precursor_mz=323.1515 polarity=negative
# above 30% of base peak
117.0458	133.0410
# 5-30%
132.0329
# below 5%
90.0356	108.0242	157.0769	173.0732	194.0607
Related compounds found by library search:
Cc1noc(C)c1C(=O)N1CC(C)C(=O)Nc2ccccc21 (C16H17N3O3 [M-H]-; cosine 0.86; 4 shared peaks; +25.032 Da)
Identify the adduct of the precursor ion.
[M-H]-
Q: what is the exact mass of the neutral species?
324.1586
Which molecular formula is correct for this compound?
C18H20N4O2
Which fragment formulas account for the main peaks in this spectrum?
157.0769 C10H9N2-; 133.0410 C7H5N2O-; 132.0329 C7H4N2O-; 117.0458 C7H5N2-
SMILES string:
CC1CN(C(=O)C2CC2c2cnn(C)c2)c2ccccc2NC1=O
Instrument:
Bruker timsTOF Pro 2
Collision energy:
60 eV
Collision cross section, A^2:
182.2
